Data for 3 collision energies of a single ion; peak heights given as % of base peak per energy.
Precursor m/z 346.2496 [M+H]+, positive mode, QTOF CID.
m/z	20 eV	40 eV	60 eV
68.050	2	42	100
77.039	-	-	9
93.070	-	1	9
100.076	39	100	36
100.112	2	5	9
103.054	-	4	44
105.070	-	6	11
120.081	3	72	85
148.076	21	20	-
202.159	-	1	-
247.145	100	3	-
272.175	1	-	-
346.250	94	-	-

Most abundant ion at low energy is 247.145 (C14H19N2O2+); at high energy it is 68.050 (C4H6N+).
Fragment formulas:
247.145 C14H19N2O2+; 148.076 C9H10NO+; 120.081 C8H10N+; 105.070 C8H9+; 103.054 C8H7+; 100.076 C5H10NO+; 68.050 C4H6N+
Give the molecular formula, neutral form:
C20H31N3O2
Which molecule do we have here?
(2R,4S)-4-methoxy-N-[2-(4-methylpiperidin-1-yl)-2-phenylethyl]pyrrolidine-2-carboxamide
Identify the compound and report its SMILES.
COC1CNC(C(=O)NCC(c2ccccc2)N2CCC(C)CC2)C1
